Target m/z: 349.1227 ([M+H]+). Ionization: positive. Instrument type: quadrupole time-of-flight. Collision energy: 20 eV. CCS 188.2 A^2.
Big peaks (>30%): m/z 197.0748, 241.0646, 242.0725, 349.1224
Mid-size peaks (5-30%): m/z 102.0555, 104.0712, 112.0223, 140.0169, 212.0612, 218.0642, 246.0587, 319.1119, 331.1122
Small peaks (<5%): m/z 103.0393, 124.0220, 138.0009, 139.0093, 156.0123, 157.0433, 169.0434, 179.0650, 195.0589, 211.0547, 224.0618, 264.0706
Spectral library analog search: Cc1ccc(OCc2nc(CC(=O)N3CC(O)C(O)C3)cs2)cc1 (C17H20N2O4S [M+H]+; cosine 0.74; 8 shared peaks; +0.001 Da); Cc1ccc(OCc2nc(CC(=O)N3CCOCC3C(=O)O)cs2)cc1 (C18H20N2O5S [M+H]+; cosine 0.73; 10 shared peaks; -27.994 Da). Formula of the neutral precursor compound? C17H20N2O4S. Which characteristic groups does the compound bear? amide; benzene ring; thiazole. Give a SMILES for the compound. Cc1ccc(OCc2nc(CC(=O)NCC3COCO3)cs2)cc1.
